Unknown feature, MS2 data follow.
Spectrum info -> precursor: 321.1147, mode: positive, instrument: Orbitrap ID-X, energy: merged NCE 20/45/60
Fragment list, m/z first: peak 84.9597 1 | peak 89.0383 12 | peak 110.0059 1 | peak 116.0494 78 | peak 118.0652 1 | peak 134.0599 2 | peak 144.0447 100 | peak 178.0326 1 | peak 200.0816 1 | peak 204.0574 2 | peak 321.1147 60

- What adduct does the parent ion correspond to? [M+H]+
- Which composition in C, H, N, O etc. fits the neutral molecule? C18H13FN4O
- Any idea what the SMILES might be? Cc1c(C#N)cccc1C(=O)Nc1cn[nH]c1-c1ccccc1F
